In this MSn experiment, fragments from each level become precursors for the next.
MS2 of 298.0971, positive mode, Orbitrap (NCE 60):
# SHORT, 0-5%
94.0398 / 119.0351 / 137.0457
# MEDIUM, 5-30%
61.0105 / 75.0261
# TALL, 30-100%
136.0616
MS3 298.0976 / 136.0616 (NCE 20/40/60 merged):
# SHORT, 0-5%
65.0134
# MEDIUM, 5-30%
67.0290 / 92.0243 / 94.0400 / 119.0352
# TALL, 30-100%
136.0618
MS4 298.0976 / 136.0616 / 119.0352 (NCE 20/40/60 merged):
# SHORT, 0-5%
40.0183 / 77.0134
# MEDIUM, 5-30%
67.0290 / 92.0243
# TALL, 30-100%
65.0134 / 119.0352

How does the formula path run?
C11H16N5O3S+, minus C6H10O3S gives C5H6N5+, minus H3N gives C5H3N4+
Which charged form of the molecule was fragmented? [M+H]+. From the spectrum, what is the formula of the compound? C11H15N5O3S. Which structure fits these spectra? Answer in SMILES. C1(O)C(O)C(CSC)OC1n1cnc2c(N)ncnc21. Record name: 2-(6-aminopurin-9-yl)-5-(methylsulfanylmethyl)oxolane-3,4-diol. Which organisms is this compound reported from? Homo sapiens, Ephedra distachya and others.
